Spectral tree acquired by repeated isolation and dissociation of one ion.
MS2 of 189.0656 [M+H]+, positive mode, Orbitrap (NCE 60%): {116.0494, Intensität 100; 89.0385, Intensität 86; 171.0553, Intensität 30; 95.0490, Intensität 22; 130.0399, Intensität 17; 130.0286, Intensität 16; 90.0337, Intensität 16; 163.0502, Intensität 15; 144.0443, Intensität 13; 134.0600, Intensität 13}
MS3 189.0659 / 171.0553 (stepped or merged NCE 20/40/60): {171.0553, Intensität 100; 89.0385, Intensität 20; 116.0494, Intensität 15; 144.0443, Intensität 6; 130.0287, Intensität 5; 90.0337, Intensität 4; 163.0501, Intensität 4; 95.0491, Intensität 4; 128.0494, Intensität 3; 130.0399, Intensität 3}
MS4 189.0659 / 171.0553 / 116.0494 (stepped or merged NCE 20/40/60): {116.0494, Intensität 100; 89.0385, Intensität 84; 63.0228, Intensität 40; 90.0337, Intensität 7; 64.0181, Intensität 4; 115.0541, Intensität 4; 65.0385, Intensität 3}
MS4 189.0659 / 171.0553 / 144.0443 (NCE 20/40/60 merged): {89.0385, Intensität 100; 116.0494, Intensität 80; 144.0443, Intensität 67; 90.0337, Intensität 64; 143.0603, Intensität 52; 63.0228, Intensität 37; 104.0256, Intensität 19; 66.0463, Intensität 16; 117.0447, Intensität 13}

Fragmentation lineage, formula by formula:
C10H9N2O2+, minus H2O gives C10H7N2O+, minus C2HNO gives C8H6N+
C10H9N2O2+, minus H2O gives C10H7N2O+, minus CHN gives C9H6NO+
1. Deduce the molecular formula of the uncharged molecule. C10H8N2O2
2. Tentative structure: O=C(O)c1ccccc1-n1cccn1
3. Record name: 2-(1H-pyrazol-1-yl)benzoic acid
